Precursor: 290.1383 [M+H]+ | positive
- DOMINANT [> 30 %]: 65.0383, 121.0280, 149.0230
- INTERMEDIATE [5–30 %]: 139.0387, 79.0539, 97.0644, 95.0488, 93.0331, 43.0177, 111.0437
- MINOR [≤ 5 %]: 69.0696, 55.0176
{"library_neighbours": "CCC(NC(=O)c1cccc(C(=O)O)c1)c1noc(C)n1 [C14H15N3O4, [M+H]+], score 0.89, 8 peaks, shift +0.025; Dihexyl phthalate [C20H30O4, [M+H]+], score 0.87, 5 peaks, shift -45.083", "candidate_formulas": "C16H19NO4 (-1.3 ppm), C11H20ClN5O2 (+1.6 ppm), C9H16FN7O3 (+4.0 ppm), C11H22F3NO2S (-4.5 ppm); 13 CHNOPSFCl formulas within 5 ppm", "formula": "C16H19NO4", "fragments": "149.0230 C8H5O3+; 121.0280 C7H5O2+; 65.0383 C5H5+", "smiles": "CCOC1CC2(C1)CC2NC(=O)c1cccc(C(=O)O)c1", "instrument": "Orbitrap ID-X", "collision_energy": "NCE 60%"}
